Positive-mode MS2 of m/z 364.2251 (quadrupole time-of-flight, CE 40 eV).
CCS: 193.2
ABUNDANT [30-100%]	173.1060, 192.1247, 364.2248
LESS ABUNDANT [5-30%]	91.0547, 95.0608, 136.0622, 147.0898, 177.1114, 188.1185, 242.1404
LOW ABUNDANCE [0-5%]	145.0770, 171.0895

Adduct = [M+H]+
Formula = C20H25N7
Smiles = Cn1nccc1C1=CC2CCC(C1)N2c1ccc2nnc(C(C)(C)C)n2n1
